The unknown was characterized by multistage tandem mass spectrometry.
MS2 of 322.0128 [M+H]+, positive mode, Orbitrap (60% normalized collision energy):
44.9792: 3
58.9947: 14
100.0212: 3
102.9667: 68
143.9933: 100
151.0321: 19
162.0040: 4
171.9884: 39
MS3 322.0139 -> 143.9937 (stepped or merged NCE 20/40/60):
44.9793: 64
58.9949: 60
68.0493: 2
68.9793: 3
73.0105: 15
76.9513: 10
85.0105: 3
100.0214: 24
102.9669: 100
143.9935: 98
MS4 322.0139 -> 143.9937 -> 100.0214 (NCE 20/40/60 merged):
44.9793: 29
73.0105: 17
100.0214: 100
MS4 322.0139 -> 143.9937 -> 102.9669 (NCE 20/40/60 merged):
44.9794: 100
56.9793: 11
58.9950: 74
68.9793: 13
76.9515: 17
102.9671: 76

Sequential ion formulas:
C13H12N3OS3+ -(C8H6N2OS)-> C5H6NS2+ -(CS)-> C4H6NS+
C13H12N3OS3+ -(C8H6N2OS)-> C5H6NS2+ -(C2H3N)-> C3H3S2+
Formula: C13H11N3OS3
Name: N-(1,3-benzothiazol-2-yl)-2-[(4-methyl-1,3-thiazol-2-yl)sulfanyl]acetamide
Smiles: Cc1csc(SCC(=O)Nc2nc3ccccc3s2)n1
